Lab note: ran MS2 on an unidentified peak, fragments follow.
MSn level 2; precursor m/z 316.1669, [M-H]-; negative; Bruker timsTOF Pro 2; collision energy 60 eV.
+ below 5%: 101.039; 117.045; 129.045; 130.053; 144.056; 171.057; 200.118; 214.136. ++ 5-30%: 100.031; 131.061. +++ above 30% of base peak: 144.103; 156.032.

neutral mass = 317.1739
precursor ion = C17H22N3O3-
fragments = 214.136 C13H16N3-, 156.032 C9H4N2O-, 144.103 C7H14NO2-, 131.061 C8H7N2-, 130.053 C8H6N2-
formula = C17H23N3O3
rdbe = 8
groups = carboxylic acid, amide, benzene ring, pyrazole
smiles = C(=O)(O)CN(CC(C)(C)C)C(=O)Cc1nn(C)c2ccccc12
